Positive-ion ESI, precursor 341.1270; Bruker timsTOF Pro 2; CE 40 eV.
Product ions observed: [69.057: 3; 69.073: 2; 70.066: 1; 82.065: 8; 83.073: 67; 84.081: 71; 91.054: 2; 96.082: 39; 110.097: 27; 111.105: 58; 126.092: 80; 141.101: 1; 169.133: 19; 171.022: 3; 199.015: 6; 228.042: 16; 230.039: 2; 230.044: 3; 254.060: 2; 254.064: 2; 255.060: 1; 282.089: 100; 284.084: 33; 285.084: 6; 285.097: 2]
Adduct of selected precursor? [M+H]+
Which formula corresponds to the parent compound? C16H21ClN2O4
SMILES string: CC(=O)NC1CCCN(CCOc2ccc(C(=O)O)cc2Cl)C1
